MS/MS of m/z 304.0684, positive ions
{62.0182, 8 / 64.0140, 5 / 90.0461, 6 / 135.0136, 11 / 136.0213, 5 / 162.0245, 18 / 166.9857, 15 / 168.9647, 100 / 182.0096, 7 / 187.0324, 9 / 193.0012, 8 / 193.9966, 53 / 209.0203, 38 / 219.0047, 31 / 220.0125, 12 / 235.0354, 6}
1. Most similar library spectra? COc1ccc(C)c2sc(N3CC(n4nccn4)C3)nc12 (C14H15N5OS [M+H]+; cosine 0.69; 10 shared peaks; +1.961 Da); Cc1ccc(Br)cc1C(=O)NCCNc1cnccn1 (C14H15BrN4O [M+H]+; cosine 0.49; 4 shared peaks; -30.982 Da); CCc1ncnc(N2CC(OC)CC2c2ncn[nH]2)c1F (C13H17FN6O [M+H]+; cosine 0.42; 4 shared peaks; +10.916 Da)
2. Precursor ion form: [M+H]+
3. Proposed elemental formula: C13H13N5S2
4. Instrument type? Orbitrap ID-X
5. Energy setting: NCE 60%
